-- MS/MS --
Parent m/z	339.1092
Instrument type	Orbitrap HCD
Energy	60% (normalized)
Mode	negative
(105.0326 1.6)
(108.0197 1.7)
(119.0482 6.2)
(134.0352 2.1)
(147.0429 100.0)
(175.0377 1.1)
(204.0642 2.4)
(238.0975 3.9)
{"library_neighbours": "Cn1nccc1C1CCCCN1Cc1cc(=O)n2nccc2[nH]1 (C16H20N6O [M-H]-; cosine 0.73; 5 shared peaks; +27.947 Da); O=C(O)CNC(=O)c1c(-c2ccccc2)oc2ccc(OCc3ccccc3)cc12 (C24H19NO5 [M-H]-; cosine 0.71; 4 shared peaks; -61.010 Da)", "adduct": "[M-H]-", "formula": "C17H16N4O4", "fragments": "238.0975 C14H12N3O-; 147.0429 C7H5N3O-; 119.0482 C6H5N3-", "rdbe": "12", "groups": "carboxylic acid; amide; benzene ring; pyridine", "smiles": "O=C(O)CNC(=O)c1c(=O)cc(CCc2ccccc2)n2[nH]cnc12", "name": "Enarodustat"}
